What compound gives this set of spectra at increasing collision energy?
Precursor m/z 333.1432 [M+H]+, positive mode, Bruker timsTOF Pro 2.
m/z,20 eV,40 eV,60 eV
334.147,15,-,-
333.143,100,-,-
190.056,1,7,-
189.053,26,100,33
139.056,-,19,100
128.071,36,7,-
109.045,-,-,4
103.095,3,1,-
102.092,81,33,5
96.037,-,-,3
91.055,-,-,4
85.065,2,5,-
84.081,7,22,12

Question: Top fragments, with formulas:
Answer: 189.053 C9H8F3O+, 128.071 C6H10NO2+, 102.092 C5H12NO+, 84.081 C5H10N+
Question: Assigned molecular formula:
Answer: C15H19F3N2O3
Question: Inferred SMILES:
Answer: COc1ccc(C(NC(=O)N2CCCC2CO)C(F)(F)F)cc1
